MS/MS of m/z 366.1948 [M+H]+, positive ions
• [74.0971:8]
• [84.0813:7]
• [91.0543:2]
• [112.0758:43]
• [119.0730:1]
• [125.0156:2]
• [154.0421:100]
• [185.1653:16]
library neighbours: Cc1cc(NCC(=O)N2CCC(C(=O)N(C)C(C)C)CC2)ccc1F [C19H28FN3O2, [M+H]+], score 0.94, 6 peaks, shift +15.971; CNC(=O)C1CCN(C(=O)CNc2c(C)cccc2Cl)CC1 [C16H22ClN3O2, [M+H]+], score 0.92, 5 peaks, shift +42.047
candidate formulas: C19H28ClN3O2 (+1.4 ppm), C16H29ClFN3O3 (-1.7 ppm), C20H23N5O2 (+6.4 ppm), C15H32N3O3PS (-7.3 ppm), C22H24FN3O (-7.7 ppm); 43 CHNOPSFCl formulas within 10 ppm
formula: C19H28ClN3O2
smiles: N(C)(C(=O)C1CCN(C(=O)CNc2ccc(Cl)cc2C)CC1)C(C)C
name: 1-{2-[(4-chloro-2-methylphenyl)amino]acetyl}-N-methyl-N-(propan-2-yl)piperidine-4-carboxamide
instrument: Bruker timsTOF Pro 2
collision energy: 40 eV
ccs: 187.7
